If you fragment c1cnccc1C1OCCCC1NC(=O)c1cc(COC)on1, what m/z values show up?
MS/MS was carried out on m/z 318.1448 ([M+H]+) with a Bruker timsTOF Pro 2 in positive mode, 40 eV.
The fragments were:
- Major: 134.060 [C8H8NO+],162.092 [C10H12NO+]
- Moderate: 106.066 [C7H8N+]
